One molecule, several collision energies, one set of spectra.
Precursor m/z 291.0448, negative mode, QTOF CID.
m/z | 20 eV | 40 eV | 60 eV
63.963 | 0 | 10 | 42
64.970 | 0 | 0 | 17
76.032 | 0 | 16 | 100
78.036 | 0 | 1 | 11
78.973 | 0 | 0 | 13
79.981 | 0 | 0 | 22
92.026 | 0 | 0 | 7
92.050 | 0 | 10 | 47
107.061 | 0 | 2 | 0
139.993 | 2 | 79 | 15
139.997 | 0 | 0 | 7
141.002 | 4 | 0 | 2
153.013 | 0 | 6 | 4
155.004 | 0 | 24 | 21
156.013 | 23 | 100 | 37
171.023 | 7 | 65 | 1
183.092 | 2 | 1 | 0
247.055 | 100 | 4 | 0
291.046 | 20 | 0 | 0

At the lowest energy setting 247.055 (C12H11N2O2S-) is the base peak; at the highest, 76.032 (C6H4-) is.
Adduct	[M-H]-
Fragments	247.055 C12H11N2O2S-; 171.023 C6H7N2O2S-; 156.013 C6H6NO2S-; 155.004 C6H5NO2S-; 139.993 C6H4O2S-; 92.050 C6H6N-; 79.981 H2NO2S-; 78.973 HNO2S-
Formula	C13H12N2O4S
Smiles	O=C(O)c1ccc(S(=O)(=O)NCc2ccccn2)cc1
